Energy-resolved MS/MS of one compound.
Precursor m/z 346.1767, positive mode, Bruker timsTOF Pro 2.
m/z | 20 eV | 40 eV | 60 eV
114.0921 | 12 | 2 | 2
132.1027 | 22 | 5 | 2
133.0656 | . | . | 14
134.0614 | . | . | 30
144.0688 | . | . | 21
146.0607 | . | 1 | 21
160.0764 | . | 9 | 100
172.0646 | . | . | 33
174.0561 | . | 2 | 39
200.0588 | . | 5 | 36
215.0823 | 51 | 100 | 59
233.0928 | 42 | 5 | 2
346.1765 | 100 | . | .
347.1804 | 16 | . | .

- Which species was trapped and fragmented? [M+H]+
- Which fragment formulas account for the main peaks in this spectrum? 215.0823 C12H11N2O2+; 200.0588 C11H8N2O2+; 172.0646 C10H8N2O+; 144.0688 C9H8N2+; 132.1027 C6H14NO2+; 114.0921 C6H12NO+
- Suggest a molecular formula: C18H23N3O4
- Connectivity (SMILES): COc1cccc(-c2nc(C(=O)N3CC(OC)CC3CO)c(C)[nH]2)c1
- Name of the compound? [(2S,4R)-4-methoxy-1-[2-(3-methoxyphenyl)-5-methyl-1H-imidazole-4-carbonyl]pyrrolidin-2-yl]methanol
